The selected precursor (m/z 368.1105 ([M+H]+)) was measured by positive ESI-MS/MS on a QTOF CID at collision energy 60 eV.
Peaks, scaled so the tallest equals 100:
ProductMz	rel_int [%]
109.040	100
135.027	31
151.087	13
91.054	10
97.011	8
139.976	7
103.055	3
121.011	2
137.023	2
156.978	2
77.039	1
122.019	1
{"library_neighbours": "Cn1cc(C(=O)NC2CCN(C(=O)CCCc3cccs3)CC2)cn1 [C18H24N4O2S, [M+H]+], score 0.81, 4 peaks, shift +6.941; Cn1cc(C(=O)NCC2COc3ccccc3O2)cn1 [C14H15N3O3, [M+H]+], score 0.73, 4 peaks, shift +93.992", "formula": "C16H21N3O3S2", "fragments": "151.087 C8H11N2O+; 135.027 C8H7S+; 109.040 C5H5N2O+", "smiles": "Cc1cc(C(=O)NC2CC(C)S(=O)(=O)c3sccc32)nn1C(C)C"}
